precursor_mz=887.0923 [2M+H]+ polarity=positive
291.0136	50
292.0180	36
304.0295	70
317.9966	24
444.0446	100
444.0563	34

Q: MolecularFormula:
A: C20H14FN3O4S2
Q: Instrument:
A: Bruker timsTOF Pro 2
Q: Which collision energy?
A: 60 eV
Q: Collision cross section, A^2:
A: 265.5
